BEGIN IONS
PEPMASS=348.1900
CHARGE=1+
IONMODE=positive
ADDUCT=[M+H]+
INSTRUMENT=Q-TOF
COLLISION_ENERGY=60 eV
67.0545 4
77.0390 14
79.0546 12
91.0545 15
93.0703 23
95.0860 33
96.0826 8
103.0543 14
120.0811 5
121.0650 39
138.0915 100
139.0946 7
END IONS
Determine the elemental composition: C16H24F3N3O2. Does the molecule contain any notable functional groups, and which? lactam; urea; trifluoromethyl. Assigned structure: C1CCC(C(NC(=O)NC23CCCCC2NC(=O)C3)C(F)(F)F)C1.
